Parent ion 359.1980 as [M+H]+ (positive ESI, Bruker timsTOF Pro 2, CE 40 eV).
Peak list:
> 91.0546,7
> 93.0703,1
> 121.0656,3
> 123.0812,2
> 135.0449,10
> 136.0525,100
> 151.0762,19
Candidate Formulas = C20H26N2O4 (+4.1 ppm), C20H27ClN4 (-4.7 ppm), C13H23FN8O3 (+8.4 ppm); 55 CHNOPSFCl formulas within 10 ppm
Formula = C20H26N2O4
Fragments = 151.0762 C9H11O2+, 136.0525 C8H8O2+, 135.0449 C8H7O2+
Smiles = COc1cccc(CN2CC(OC)CC2COc2cccnc2)c1OC
Name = 3-{[(2S,4R)-1-[(2,3-dimethoxyphenyl)methyl]-4-methoxypyrrolidin-2-yl]methoxy}pyridine
